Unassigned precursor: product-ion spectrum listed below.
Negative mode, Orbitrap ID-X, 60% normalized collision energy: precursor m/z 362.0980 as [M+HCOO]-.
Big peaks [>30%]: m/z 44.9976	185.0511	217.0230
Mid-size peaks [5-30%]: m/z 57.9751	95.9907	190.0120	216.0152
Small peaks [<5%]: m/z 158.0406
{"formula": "C16H16FN3OS", "smiles": "N(C(=O)c1csc2nc(-c3ccc(F)cc3)cn12)C(C)(C)C"}
